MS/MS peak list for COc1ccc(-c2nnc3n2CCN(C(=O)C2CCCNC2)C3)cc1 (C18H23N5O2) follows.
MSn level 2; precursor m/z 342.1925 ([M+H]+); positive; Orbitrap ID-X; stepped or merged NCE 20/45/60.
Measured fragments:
m/z;интенсивность;отнесение
44.049;4;C2H6N+
56.049;14;C3H6N+
84.081;40;C5H10N+
112.076;7;C6H10NO+
134.060;6;C8H8NO+
188.082;12;C10H10N3O+
206.093;7;
231.124;57;C12H15N4O+
243.124;3;C13H15N4O+
342.192;100;C18H24N5O2+
